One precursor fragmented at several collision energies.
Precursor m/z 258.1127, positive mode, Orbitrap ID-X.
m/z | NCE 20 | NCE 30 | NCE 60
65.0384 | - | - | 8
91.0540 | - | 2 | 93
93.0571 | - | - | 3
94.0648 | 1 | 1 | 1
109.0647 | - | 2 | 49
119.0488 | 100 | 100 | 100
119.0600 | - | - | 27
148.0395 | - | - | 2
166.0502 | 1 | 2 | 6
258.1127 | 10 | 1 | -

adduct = [M+H]+
fragments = 119.0488 C8H7O+, 91.0540 C7H7+
formula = C15H15NO3
class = Organooxygen compounds / Carbonyl compounds
smiles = Cc1ccc(C(=O)c2ccc(CC(=O)O)n2C)cc1
name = tolmetin
